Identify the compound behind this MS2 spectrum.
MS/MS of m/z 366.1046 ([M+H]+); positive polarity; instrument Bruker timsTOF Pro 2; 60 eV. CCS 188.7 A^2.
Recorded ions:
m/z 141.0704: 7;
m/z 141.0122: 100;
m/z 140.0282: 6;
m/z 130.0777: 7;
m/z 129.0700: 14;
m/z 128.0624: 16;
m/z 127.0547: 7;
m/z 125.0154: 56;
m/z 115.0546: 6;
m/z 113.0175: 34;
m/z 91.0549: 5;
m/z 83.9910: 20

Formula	C17H20ClN3O2S
Smiles	CNc1nc(C(=O)NCC2(c3cccc(Cl)c3)CCOCC2)cs1
Name	N-{[4-(3-chlorophenyl)oxan-4-yl]methyl}-2-(methylamino)-1,3-thiazole-4-carboxamide
